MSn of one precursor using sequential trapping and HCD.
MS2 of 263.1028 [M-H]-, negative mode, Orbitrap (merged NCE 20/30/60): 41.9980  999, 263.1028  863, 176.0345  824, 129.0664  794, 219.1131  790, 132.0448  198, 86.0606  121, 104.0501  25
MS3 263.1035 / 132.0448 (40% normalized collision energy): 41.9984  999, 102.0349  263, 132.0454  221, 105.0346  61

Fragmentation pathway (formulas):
C13H15N2O4-, minus C5H9NO3 gives C8H6NO-
Which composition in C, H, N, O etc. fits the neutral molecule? C13H16N2O4
Propose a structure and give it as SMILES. O1CCN(C(=O)NCc2cccc(C(=O)O)c2)CC1
